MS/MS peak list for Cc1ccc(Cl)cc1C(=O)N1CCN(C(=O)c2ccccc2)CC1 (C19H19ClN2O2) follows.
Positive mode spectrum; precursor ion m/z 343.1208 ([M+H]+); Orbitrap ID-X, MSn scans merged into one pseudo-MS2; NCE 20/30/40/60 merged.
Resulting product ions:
+++ (above 30% of base peak)	51.0229 [C4H3+],89.0385 [C7H5+],95.0490,105.0333 [C7H5O+],125.0151 [C7H6Cl+],153.0101 [C8H6ClO+]
++ (5-30%)	77.0385 [C6H5+],98.9995
